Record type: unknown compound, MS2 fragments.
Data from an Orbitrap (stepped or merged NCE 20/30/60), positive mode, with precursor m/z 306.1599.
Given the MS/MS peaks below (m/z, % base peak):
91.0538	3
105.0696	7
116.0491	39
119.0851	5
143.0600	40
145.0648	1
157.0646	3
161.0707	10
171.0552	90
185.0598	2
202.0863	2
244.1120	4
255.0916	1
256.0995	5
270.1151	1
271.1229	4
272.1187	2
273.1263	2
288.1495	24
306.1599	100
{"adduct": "[M+H]+", "formula": "C19H19N3O", "smiles": "Cc1cc(C)c(NC(=O)c2cc3ccccc3nc2N)c(C)c1"}
